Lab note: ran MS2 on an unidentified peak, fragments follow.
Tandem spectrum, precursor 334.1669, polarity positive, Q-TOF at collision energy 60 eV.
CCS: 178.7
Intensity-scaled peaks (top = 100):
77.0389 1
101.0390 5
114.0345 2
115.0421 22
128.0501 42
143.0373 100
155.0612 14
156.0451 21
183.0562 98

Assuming [M+H]+, what neutral mass results? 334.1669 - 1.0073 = 333.1596 Da.
Searched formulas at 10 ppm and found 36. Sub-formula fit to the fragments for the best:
C11H21ClFN9 +1.1 ppm, 79%
C16H20FN5O2 -1.4 ppm, 100%
C19H19N5O +2.0 ppm, 100%
C17H24N3O2P -3.0 ppm, 100%
C16H23N5OS -8.1 ppm, 100%
Rather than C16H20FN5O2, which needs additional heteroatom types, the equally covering C19H19N5O is selected (+2.0 ppm, RDBE 13).
Product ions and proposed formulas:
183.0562 C11H7N2O+, loss of C8H13N3
156.0451 C10H6NO+, loss of C9H14N4
155.0612 C10H7N2+, loss of C9H13N3O
128.0501 C9H6N+, loss of C10H14N4O
115.0421 C8H5N+, loss of C11H15N4O
101.0390 C8H5+, loss of C11H15N5O
Verdict: 2-{3-[3-(1H-imidazol-1-yl)piperidine-1-carbonyl]-1H-indol-1-yl}acetonitrile, formula C19H19N5O, SMILES c1cccc2c1c(C(=O)N1CCCC(n3ccnc3)C1)cn2CC#N.
